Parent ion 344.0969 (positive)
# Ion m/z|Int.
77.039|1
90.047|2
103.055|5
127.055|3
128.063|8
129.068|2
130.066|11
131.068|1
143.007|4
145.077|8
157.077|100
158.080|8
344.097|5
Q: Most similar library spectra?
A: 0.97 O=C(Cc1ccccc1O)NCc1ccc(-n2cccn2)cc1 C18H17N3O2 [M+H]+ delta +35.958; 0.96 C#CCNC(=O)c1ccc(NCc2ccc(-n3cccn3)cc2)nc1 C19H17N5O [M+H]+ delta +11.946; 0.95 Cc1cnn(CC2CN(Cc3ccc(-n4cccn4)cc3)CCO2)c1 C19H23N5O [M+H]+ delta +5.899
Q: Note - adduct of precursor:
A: [M+H]+
Q: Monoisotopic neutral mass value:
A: 343.0888
Q: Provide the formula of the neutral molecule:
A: C18H15ClFN3O
Q: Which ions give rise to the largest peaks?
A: 143.007 C7H5ClF+
Q: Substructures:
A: amide; benzene ring; pyrazole; aryl fluoride; aryl chloride
Q: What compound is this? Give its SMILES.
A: O=C(Cc1c(F)cccc1Cl)NCc1ccc(-n2cccn2)cc1
Q: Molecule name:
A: 2-(2-chloro-6-fluorophenyl)-N-{[4-(1H-pyrazol-1-yl)phenyl]methyl}acetamide
Q: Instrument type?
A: Bruker timsTOF Pro 2
Q: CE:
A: stepped 20/40/60 eV
Q: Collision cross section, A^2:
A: 185.8
